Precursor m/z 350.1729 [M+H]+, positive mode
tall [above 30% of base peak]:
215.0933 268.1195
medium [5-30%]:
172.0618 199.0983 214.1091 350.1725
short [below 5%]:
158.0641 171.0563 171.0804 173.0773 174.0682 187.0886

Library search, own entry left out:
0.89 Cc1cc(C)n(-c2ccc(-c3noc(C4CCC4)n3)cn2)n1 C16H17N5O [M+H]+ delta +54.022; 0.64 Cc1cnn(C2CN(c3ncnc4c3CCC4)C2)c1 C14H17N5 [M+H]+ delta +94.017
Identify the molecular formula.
C18H19N7O
Major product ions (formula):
268.1195 C14H14N5O+, 214.1091 C11H12N5+, 174.0682 C9H8N3O+
Structure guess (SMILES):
Cc1cnn(CCc2nc(-c3ccc(-n4nc(C)cc4C)nc3)no2)c1
Instrument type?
Bruker timsTOF Pro 2
Energy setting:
20/40/60 eV combined
Collision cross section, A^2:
192.2
